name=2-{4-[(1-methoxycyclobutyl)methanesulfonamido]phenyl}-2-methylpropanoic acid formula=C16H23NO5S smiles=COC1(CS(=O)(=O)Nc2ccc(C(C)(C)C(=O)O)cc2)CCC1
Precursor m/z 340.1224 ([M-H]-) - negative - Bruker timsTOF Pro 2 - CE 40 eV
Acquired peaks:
91.042 4
131.017 12 C5H7O2S-
155.005 10 C6H5NO2S-
177.079 100 C10H11NO2-
222.058 8 C11H12NO2S-
254.085 20 C12H16NO3S-
296.132 4 C15H22NO3S-
340.123 10 C16H22NO5S-
CCS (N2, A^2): 182.7
